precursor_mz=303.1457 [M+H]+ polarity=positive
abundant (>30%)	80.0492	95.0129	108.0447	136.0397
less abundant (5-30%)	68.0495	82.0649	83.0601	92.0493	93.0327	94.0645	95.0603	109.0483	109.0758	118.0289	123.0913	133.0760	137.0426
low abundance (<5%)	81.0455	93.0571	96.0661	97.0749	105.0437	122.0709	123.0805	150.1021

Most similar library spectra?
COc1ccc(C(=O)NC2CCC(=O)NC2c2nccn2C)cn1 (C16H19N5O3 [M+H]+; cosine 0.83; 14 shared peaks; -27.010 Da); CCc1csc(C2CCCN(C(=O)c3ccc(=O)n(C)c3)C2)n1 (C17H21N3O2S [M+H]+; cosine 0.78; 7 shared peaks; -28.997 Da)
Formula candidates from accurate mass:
C15H18N4O3 (+1.8 ppm), C13H20F2N4S (+2.5 ppm), C9H20F2N4O5 (-5.8 ppm); 33 CHNOPSFCl formulas within 10 ppm
Elemental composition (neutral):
C15H18N4O3
What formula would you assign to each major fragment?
136.0397 C7H6NO2+, 108.0447 C6H6NO+, 95.0603 C5H7N2+, 95.0129 C5H3O2+, 80.0492 C5H6N+
Best-matching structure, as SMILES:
Cc1nc(O)ccc1C(=O)NC1CCOC1c1cnn(C)c1
Which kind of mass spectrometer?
Bruker timsTOF Pro 2
Collision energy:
60 eV
Collision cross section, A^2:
177.4
